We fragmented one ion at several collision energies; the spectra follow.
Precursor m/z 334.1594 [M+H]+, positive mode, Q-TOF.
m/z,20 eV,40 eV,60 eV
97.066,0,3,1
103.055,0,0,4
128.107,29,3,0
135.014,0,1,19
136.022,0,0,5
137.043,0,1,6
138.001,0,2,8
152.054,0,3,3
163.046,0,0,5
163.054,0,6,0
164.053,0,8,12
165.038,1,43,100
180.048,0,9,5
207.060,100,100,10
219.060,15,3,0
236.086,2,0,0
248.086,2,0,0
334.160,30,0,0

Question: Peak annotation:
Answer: 219.060 C11H11N2OS+; 207.060 C10H11N2OS+; 128.107 C7H14NO+
Question: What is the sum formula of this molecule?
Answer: C17H23N3O2S
Question: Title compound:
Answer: [1-(oxolan-3-yl)ethyl]({[5-(4,5,6,7-tetrahydro-1-benzothiophen-2-yl)-1,3,4-oxadiazol-2-yl]methyl})amine
Question: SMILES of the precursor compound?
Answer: CC(NCc1nnc(-c2cc3c(s2)CCCC3)o1)C1CCOC1
